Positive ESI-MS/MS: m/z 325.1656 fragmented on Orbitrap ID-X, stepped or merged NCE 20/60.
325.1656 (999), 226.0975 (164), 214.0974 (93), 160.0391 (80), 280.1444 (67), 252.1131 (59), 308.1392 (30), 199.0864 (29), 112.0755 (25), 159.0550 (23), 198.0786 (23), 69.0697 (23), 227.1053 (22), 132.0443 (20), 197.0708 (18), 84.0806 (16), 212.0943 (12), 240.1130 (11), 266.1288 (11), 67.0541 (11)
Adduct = [M+H]+
Candidate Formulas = C14H25FO7 (-0.3 ppm), C18H20N4O2 (-0.9 ppm), C10H24N6O4S (+1.1 ppm), C15H26F2O3S (+3.9 ppm), C15H21FN4O3 (-4.5 ppm); 18 CHNOPSFCl formulas within 5 ppm
Formula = C18H20N4O2
Fragments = 280.1444 C17H18N3O+; 226.0975 C13H12N3O+; 214.0974 C12H12N3O+
Groups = amide; benzene ring; piperidine; furan; pyrimidine
Smiles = CCc1nc(N2CCC(C(N)=O)CC2)c2oc3ccccc3c2n1
